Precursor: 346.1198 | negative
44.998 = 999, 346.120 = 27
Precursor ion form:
[M+HCOO]-
Neutral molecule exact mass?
301.1227
Candidate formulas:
C11H17ClFN7 (-0.7 ppm), C8H20FN5O4S (-1.3 ppm), C16H16FN3O2 (-3.5 ppm), C8H18ClF2N7O (-4.5 ppm); 18 CHNOPSFCl formulas within 5 ppm
Formula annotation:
C16H16FN3O2
Molecular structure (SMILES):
CCn1cc(C#N)c(=O)c2cc(F)c(N3CCOCC3)cc21
Instrument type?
Orbitrap ID-X
Which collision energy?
stepped or merged NCE 15/20/60
